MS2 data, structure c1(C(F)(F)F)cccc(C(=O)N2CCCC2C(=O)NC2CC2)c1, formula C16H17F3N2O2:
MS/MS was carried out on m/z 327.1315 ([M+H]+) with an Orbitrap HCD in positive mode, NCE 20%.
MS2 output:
**mid (5-30%)** 173.0208 [C8H4F3O+] / 270.0734 [C13H11F3NO2+]
**high (30-100%)** 242.0784 [C12H11F3NO+]
